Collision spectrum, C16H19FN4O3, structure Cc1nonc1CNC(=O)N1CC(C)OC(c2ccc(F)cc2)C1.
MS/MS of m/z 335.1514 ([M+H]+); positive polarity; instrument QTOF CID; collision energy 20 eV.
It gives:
dominant (> 30 %):
178.103 [C11H13FN+],196.114 [C11H15FNO+]
intermediate (5–30 %):
139.056 [C8H8FO+],222.093 [C12H13FNO2+],260.120,317.142 [C16H18FN4O2+],335.152 [C16H20FN4O3+]
minor (≤ 5 %):
84.045 [C4H6NO+],123.061 [C8H8F+],204.083 [C12H11FNO+]
Collision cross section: 181.7
